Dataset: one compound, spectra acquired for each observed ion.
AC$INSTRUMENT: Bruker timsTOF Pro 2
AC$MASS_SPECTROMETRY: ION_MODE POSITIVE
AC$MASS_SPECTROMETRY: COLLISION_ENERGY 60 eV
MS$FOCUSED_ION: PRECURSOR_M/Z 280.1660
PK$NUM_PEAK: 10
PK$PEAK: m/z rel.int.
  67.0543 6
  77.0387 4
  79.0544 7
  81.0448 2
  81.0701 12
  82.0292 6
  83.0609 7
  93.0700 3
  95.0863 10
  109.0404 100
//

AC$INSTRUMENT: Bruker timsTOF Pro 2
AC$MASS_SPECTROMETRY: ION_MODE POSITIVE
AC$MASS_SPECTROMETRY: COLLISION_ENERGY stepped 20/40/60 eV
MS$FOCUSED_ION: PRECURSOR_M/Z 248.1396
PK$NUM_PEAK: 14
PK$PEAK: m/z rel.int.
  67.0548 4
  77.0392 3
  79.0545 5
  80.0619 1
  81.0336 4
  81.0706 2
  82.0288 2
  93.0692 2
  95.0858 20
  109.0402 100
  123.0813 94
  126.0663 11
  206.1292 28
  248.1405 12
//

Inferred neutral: 279.1587 from 280.1660 as [M+H]+; 279.1585 from 248.1396 as [M+H-CH3OH]+
- Formula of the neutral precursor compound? C14H21N3O3
- Determine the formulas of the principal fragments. from the [M+H-CH3OH]+ precursor, 206.1292 C11H16N3O+, 126.0663 C5H8N3O+, 123.0813 C8H11O+, 109.0402 C5H5N2O+, 95.0858 C7H11+
- Compound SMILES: C(C(=O)OC)C1(NC(=O)c2cnn(C)c2)CCCCC1
